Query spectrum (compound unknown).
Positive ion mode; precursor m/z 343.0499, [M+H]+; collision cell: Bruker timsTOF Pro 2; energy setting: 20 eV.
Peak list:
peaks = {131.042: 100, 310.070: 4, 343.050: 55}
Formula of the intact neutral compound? C13H12F2N4OS2
Report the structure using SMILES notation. S(Cc1nccn1C(F)F)c1nc2ccsc2c(=O)n1CC
